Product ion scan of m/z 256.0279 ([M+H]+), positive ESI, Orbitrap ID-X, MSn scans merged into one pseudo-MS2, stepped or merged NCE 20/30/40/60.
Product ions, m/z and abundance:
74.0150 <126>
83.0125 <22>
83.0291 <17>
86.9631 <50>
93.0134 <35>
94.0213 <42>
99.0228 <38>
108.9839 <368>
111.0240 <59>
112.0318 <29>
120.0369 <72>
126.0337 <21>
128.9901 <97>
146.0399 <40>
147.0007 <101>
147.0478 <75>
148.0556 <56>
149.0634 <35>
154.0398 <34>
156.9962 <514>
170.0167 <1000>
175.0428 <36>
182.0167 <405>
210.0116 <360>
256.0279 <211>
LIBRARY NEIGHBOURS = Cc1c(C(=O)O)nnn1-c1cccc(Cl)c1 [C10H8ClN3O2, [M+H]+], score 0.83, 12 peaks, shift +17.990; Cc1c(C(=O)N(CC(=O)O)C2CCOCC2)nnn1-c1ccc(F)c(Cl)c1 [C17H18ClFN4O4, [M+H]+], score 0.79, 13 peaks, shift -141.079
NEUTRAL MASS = 255.0211
CANDIDATE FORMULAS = C8H3F2N5O3 (+0.9 ppm), C10H7ClFN3O2 (-1.8 ppm), C10H9NO5S (+1.9 ppm); 13 CHNOPSFCl formulas within 5 ppm
FORMULA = C10H7ClFN3O2
FRAGMENTS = 154.0398 C9H4N3+; 128.9901 C6H3ClF+; 108.9839 C6H2Cl+; 94.0213 C6H3F+; 93.0134 C6H2F+
GROUPS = carboxylic acid, benzene ring, aryl fluoride, aryl chloride
SMILES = Cc1c(C(=O)O)nnn1-c1ccc(F)c(Cl)c1
